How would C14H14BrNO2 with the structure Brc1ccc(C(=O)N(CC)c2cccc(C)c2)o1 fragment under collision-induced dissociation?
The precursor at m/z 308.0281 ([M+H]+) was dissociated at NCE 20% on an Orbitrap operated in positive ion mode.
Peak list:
ABUNDANT (>30%):
172.9234 [C5H2BrO2+], 308.0283 [C14H15BrNO2+]
LESS ABUNDANT (5-30%):
134.0599 [C8H8NO+], 162.0913 [C10H12NO+]
LOW ABUNDANCE (<5%):
199.9706 [C7H7BrNO+]
